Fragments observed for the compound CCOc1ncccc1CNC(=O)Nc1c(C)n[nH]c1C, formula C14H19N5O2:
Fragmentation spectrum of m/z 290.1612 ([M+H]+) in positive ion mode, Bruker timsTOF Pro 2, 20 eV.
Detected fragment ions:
108.0450   1000 "C6H6NO+" / 112.0876   325 "C5H10N3+" / 125.0716   237 "C6H9N2O+" / 136.0765   688 "C8H10NO+" / 138.0669   177 "C6H8N3O+" / 151.0507   147 "C7H7N2O2+" / 155.0935   90 "C6H11N4O+" / 183.1249   53 / 290.1621   467 "C14H20N5O2+"
Collision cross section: 171.1
